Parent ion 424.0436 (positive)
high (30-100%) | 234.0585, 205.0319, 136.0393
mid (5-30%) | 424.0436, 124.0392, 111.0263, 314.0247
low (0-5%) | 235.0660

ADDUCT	[M+H]+
FORMULA	C19H18ClNO4S2
FRAGMENTS	314.0247 C13H13ClNO4S+, 235.0660 C12H13NO2S+, 234.0585 C12H12NO2S+, 205.0319 C11H9O2S+, 136.0393 C7H6NO2+, 124.0392 C6H6NO2+, 111.0263 C6H7S+
SMILES	O=C(NCCc1cccs1)c1ccc(CS(=O)(=O)Cc2ccccc2Cl)o1
INSTRUMENT	Orbitrap ID-X
COLLISION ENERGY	15% (normalized)
